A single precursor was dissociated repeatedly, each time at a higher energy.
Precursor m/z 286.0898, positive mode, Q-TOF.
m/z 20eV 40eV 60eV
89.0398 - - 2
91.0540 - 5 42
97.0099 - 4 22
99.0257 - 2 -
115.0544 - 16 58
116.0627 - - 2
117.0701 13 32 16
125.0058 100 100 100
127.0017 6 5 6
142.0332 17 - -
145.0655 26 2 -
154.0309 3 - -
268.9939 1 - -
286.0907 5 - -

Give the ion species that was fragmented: [M+H-H2O]+
Top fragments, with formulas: 145.0655 C10H9O+; 142.0332 C6H8NOS+; 125.0058 C6H5OS+; 117.0701 C9H9+; 115.0544 C9H7+; 97.0099 C5H5S+; 91.0540 C7H7+
State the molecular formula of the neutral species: C16H17NO3S
Top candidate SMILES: Cc1ccc(C(=O)NCC(Cc2ccccc2)C(=O)O)s1
